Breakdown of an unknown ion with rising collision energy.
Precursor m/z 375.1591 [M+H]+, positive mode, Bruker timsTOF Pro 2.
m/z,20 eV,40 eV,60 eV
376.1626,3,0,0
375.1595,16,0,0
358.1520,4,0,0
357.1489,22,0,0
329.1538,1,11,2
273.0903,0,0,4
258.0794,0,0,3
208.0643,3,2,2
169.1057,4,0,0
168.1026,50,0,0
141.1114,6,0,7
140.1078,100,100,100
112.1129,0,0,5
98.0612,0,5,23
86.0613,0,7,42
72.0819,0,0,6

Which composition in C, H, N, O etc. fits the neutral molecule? C19H23ClN4O2. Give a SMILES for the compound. Cc1cc(NC(=O)C(C(C)C)N2CCCC2=O)nn1-c1ccccc1Cl.
